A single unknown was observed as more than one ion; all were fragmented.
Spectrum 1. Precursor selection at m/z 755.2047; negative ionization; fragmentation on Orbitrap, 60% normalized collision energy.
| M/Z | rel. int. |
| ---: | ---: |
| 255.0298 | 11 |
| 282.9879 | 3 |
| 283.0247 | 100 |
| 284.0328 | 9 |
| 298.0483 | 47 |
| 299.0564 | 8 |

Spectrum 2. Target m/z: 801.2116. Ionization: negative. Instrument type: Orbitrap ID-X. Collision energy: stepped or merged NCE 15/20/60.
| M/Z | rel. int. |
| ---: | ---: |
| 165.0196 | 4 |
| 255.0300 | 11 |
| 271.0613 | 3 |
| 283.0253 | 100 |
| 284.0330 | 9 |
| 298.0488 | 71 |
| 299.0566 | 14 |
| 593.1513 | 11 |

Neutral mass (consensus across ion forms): 756.2120 from 755.2047 as [M-H]-; 756.2134 from 801.2116 as [M+HCOO]-
{"formula": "C33H40O20", "fragments": "from the [M-H]- precursor, 299.0564 C16H11O6-; 298.0483 C16H10O6-", "smiles": "c1(O)cc(OC)cc2oc(-c3ccc(OC4OC(CO)C(O)C(O)C4O)cc3)c(OC3OC(CO)C(O)C(O)C3OC3OCC(O)(CO)C3O)c(=O)c12", "name": "Complanatoside b"}
